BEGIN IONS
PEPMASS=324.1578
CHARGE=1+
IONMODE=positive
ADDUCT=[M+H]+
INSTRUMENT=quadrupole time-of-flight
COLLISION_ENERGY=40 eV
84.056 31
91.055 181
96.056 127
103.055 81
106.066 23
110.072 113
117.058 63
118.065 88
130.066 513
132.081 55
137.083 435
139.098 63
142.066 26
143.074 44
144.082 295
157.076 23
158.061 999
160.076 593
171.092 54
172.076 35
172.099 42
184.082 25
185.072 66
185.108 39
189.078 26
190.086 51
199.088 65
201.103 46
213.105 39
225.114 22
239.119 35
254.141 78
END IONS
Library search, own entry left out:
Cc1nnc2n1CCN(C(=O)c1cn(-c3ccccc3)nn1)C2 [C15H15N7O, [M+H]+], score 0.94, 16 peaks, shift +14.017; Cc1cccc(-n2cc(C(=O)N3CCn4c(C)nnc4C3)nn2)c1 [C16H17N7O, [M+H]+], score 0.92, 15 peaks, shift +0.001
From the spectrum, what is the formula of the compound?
C16H17N7O
What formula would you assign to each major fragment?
137.083 C6H9N4+; 96.056 C4H6N3+; 91.055 C7H7+
Output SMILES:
c1cc(C)ccc1-n1cc(C(=O)N2CCn3c(C)nnc3C2)nn1
